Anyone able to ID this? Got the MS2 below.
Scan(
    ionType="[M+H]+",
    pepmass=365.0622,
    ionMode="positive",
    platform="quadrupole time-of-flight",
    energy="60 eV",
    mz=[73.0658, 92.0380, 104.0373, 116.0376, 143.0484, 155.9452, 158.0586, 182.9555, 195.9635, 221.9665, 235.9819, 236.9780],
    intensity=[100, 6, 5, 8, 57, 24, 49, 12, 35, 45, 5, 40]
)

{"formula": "C15H17BrN4O2", "smiles": "CCOC(c1nc(-c2cn3ccc(Br)cc3n2)no1)C(C)C"}
